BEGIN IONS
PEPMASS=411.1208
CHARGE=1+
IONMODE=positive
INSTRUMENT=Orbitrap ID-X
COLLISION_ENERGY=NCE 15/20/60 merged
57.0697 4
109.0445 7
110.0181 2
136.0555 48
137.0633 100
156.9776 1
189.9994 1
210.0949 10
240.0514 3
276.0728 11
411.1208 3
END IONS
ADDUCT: [M+H]+
FORMULA: C19H23FN2O3S2
DIAGNOSTIC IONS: 109.0445 = fluorobenzyl; 57.0697 = butyl cation
SMILES: CC(C)(C)C(=O)NCCc1ccc(S(=O)(=O)N2CCc3cc(F)ccc32)s1
NAME: N-(2-{5-[(5-fluoro-2,3-dihydro-1H-indol-1-yl)sulfonyl]thiophen-2-yl}ethyl)-2,2-dimethylpropanamide
